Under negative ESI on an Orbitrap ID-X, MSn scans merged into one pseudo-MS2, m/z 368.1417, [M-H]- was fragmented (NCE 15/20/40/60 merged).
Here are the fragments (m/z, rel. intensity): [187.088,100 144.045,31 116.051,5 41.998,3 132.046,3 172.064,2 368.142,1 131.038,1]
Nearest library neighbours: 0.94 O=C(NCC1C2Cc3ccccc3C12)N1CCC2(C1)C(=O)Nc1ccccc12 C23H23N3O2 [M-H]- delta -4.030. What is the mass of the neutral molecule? 369.1489. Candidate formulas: C20H20FN3O3 (+0.3 ppm), C16H19N9S (+1.5 ppm), C14H26Cl2FN5O (-2.4 ppm), C15H21ClFN7O (+2.6 ppm), C16H29Cl2NO4 (+4.4 ppm); 40 CHNOPSFCl formulas within 5 ppm. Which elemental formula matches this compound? C20H20FN3O3. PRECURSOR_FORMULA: C20H19FN3O3-. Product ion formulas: 187.088 C11H11N2O-, 144.045 C9H6NO-, 116.051 C8H6N-. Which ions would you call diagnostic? 41.998 = cyanate. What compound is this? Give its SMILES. COc1cc(F)cc(CNC(=O)N2CCC3(C2)C(=O)Nc2ccccc23)c1.
